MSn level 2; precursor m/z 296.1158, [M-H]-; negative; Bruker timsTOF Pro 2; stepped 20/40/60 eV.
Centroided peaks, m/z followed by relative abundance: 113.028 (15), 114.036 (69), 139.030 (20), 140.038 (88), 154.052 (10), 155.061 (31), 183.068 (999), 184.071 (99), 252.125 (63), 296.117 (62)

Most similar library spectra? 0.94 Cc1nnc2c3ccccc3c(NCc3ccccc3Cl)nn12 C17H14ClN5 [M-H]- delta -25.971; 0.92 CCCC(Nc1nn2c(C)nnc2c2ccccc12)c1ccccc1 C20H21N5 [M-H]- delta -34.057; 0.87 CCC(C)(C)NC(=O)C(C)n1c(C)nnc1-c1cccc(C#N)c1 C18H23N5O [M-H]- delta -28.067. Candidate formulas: C15H15N5O2 (+1.7 ppm), C11H20FNO7 (+2.3 ppm), C15H23NOS2 (+3.3 ppm), C11H23NO6S (-5.2 ppm), C13H14F3N5 (+9.9 ppm); 26 CHNOPSFCl formulas within 10 ppm. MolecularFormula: C15H15N5O2. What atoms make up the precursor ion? C15H14N5O2-. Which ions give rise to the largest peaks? 252.125 C14H14N5-, 183.068 C10H7N4-. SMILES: OC(=O)C1CCCN1c1nn2c(C)nnc2c2ccccc12.
